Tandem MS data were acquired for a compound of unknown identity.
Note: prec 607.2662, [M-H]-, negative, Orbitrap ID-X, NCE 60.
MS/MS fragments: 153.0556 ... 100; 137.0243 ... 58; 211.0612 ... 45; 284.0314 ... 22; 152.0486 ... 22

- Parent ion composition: C33H39N2O9-
- Annotate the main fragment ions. 211.0612 C10H11O5-; 153.0556 C8H9O3-; 152.0486 C8H8O3-
- Elemental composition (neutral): C33H40N2O9
- Rings/DBs: 15
- Substructure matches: ester, methoxy, tertiary amine, benzene ring, indole, piperidine
- Suggested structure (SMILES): COC(=O)C1C2CC3c4[nH]c5cc(OC)ccc5c4CCN3CC2CC(OC(=O)c2cc(OC)c(OC)c(OC)c2)C1OC
- Name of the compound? reserpine
- Which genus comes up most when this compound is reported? Rauvolfia
